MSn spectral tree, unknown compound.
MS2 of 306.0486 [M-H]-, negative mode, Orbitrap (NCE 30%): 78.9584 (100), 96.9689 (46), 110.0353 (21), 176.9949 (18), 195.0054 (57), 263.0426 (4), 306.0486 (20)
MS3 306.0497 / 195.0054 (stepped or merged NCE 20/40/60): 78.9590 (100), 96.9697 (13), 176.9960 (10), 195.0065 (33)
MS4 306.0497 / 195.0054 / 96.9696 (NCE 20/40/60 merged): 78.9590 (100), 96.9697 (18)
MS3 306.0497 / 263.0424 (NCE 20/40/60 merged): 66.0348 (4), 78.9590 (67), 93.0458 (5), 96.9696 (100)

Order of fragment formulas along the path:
C9H13N3O7P-, minus CHNO gives C8H12N2O6P-
{"formula": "C9H14N3O7P", "smiles": "Nc1ccn(C2CC(O)C(COP(=O)(O)O)O2)c(=O)n1", "name": "[(2R,3S,5R)-3-hydroxy-5-(2-hydroxy-4-iminopyrimidin-1-yl)oxolan-2-yl]methyl dihydrogen phosphate", "reported_from": "Escherichia coli"}
